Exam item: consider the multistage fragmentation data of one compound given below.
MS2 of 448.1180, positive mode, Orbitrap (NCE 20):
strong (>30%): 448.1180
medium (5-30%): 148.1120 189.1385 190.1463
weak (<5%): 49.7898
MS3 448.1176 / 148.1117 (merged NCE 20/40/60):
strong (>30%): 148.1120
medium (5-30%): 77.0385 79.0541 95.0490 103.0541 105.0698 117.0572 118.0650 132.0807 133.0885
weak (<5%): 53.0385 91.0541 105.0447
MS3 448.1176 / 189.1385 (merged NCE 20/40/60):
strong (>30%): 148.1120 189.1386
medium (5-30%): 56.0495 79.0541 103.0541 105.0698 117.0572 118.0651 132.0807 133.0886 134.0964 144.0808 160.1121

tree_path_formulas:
C21H26N3O2S3+, minus C11H12N2O2S3 gives C10H14N+
C21H26N3O2S3+, minus C9H9NO2S3 gives C12H17N2+
1. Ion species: [M+H]+
2. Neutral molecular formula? C21H25N3O2S3
3. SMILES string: Cc1nc(-c2cc(S(=O)(=O)N3CCN(c4cccc(C)c4C)CC3)c(C)s2)cs1
4. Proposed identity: 1-(2,3-DIMETHYLPHENYL)-4-{[2-METHYL-5-(2-METHYL-1,3-THIAZOL-4-YL)THIOPHEN-3-YL]SULFONYL}PIPERAZINE
